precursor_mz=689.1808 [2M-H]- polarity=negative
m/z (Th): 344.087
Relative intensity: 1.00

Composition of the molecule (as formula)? C17H16FN3O2S. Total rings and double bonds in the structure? 11. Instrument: Bruker timsTOF Pro 2. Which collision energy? stepped 20/40/60 eV. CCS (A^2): 251.4.
